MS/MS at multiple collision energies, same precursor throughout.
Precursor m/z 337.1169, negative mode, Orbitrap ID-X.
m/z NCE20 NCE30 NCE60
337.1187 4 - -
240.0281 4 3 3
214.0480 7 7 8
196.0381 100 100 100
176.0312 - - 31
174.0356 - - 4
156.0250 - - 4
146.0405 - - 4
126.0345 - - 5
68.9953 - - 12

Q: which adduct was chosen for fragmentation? [M-H]-. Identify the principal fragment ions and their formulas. 196.0381 C10H5F3N-, 176.0312 C10H4F2N-, 68.9953 CF3-. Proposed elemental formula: C17H17F3N2O2. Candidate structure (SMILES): C1COCC(CNC(=O)c2cnc3ccccc3c2C(F)(F)F)C1.
